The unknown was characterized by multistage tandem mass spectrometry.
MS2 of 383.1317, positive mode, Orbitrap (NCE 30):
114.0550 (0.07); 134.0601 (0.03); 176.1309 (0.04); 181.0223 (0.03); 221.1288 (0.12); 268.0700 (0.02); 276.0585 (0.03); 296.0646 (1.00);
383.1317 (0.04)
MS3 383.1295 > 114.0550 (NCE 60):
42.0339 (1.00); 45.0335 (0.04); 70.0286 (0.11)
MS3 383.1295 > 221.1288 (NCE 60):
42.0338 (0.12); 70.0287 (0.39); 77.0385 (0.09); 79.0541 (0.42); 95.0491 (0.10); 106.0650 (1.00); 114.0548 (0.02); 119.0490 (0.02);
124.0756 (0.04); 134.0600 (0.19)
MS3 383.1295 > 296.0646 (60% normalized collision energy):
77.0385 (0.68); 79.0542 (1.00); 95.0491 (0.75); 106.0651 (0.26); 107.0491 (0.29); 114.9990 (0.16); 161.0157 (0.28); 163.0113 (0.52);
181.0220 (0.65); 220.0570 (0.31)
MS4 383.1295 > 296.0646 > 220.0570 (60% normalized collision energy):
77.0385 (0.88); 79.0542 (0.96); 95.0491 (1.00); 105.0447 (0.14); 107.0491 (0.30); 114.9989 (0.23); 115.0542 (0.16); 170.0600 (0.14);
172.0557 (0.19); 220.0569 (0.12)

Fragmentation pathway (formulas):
C17H18F3N4O3+ -(C12H10F3N3O)-> C5H8NO2+
C17H18F3N4O3+ -(C5HF3N2O)-> C12H17N2O2+
C17H18F3N4O3+ -(C4H9NO)-> C13H9F3N3O2+
The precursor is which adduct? [M+H]+
Identify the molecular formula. C17H17F3N4O3
Which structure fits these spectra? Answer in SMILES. Cc1c(NC(=O)c2cc(C(F)(F)F)[nH]n2)cccc1C(=O)N1CCOCC1
